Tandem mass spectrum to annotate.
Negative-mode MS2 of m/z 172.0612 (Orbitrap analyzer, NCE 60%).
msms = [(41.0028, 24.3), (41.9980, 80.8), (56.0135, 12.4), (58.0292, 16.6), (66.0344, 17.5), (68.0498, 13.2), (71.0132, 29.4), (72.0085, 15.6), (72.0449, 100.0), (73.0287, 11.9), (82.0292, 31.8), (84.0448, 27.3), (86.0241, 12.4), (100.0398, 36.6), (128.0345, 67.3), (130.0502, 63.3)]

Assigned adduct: [M-H]-. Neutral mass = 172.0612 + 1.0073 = 173.0685 Da.
Searching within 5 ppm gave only C7H11NO4 (-1.9 ppm, RDBE 3), so the assignment is unambiguous.
Explaining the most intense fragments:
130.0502 C5H8NO3-, loss of ketene (C2H2O)
128.0345 C5H6NO3-, loss of C2H4O
100.0398 C4H6NO2-, loss of C3H4O2
72.0449 C3H6NO-, loss of C4H4O3
41.9980 CNO-, loss of C6H10O3; cyanate
Q: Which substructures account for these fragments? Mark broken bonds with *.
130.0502 *N1CC(O)CC1C(=O)O
128.0345 *N1CC(O)CC1C(=O)O
100.0398 *C(O)CN(*)C(C)=O
72.0449 *CN(*)C(C)=O
Compound: CC(=O)N1CC(O)CC1C(=O)O; Formula: C7H11NO4
What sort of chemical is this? Organic acids and derivatives > Carboxylic acids and derivatives > Amino acids, peptides, and analogues
